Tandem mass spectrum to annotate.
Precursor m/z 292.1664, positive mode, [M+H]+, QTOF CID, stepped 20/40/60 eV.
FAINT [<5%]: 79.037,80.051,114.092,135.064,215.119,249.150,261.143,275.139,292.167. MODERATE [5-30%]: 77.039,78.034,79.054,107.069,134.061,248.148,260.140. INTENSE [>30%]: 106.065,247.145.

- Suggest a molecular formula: C15H21N3O3
- What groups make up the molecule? amide, methoxy, pyridine, pyrrolidine
- Predicted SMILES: C1CCC(COC)(C(N)=O)N1C(=O)c1ncccc1CC
- Name: 1-(3-ethylpyridine-2-carbonyl)-2-(methoxymethyl)pyrrolidine-2-carboxamide
